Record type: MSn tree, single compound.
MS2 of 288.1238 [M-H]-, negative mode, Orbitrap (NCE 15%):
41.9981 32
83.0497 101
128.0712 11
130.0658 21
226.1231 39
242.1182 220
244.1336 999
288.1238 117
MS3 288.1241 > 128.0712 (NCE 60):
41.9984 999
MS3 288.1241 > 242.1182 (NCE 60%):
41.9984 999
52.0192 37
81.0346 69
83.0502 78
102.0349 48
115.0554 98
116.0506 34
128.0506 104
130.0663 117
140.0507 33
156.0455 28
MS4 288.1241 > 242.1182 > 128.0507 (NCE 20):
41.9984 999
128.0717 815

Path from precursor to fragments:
C16H18NO4- -(C10H8O2)-> C6H10NO2-
C16H18NO4- -(CH2O2)-> C15H16NO2- -(C6H10O2)-> C9H6N-
formula: C16H19NO4
smiles: O=C(NC1(C(=O)O)CCc2ccccc21)C1CCCCO1
